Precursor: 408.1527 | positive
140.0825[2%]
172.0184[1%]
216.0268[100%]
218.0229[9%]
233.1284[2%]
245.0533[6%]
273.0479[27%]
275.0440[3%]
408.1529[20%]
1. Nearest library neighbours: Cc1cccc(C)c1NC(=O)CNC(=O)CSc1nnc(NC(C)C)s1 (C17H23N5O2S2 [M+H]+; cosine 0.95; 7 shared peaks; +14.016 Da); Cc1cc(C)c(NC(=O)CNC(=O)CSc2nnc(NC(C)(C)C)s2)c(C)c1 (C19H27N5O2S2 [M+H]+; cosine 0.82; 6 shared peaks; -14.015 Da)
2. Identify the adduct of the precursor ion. [M+H]+
3. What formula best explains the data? C18H25N5O2S2
4. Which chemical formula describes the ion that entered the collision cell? C18H26N5O2S2+
5. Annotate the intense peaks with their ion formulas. 245.0533 C8H13N4OS2+; 216.0268 C7H10N3OS2+
6. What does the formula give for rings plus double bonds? 9
7. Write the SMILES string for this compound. Cc1cc(C)cc(C)c1NC(=O)CNC(=O)CSc1nnc(NC(C)C)s1
8. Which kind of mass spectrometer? Bruker timsTOF Pro 2
9. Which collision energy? 20 eV
10. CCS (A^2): 192.3
